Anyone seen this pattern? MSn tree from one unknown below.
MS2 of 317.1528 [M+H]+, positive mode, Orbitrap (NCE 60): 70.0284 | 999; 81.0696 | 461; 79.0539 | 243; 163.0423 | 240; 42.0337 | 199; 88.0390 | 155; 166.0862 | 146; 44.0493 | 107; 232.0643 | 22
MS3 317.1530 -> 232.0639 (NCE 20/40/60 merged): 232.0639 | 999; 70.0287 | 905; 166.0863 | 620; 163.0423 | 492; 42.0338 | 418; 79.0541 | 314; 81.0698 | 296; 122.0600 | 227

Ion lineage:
C14H25N2O4S+ -(C5H11N)-> C9H14NO4S+
FORMULA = C14H24N2O4S
SMILES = C1CC2(CCS1(=O)=O)CN(C(=O)NCC=C(C)C)CCO2
